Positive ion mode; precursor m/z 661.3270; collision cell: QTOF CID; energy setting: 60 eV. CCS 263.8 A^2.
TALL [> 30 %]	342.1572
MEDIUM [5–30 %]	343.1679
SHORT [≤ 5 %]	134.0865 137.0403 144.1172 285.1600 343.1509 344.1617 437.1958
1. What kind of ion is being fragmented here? [2M+Na]+
2. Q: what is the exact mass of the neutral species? 319.1685
3. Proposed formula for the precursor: C40H42N6NaO2+
4. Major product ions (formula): 342.1572 C20H21N3NaO+
5. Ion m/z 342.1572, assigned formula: C20H21N3NaO+
6. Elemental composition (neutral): C20H21N3O
7. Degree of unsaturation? 12
8. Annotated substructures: amide, benzene ring, pyrazole
9. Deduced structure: CCc1cccc(C)c1NC(=O)Cn1cc(-c2ccccc2)cn1
